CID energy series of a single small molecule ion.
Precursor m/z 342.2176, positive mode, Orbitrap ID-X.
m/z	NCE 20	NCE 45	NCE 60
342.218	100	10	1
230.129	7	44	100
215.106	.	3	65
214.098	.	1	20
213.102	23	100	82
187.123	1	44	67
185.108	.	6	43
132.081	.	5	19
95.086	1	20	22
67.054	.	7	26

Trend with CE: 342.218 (C20H28N3O2+) dominant early, 230.129 (C13H16N3O+) dominant late.
Question: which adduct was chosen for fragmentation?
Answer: [M+H]+
Question: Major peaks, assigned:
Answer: 230.129 C13H16N3O+, 214.098 C12H12N3O+, 213.102 C13H13N2O+, 187.123 C12H15N2+, 185.108 C12H13N2+, 95.086 C7H11+, 67.054 C5H7+
Question: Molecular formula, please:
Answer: C20H27N3O2
Question: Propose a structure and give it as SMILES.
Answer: CCc1nc2ccc(C(=O)NC3CCC(CO)CC3)cc2nc1CC
Question: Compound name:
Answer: 2,3-diethyl-N-[(1s,4s)-4-(hydroxymethyl)cyclohexyl]quinoxaline-6-carboxamide
